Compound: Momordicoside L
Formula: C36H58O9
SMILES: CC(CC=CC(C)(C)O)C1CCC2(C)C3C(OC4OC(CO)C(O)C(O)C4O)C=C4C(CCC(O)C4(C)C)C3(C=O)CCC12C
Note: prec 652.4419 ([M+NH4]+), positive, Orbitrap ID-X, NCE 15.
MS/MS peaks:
**Dominant (over 30%)** 409.347 [C29H45O+]	419.331 [C30H43O+]	437.342 [C30H45O2+]
**Intermediate (5 to 30%)** 203.179 [C15H23+]	309.258 [C23H33+]	391.336 [C29H43+]	455.352 [C30H47O3+]	652.442
**Minor (up to 5%)** 109.101 [C8H13+]	217.159 [C15H21O+]	235.169 [C15H23O2+]	327.269 [C23H35O+]	337.252 [C24H33O+]	363.268 [C26H35O+]	381.279 [C26H37O2+]	401.321 [C30H41+]
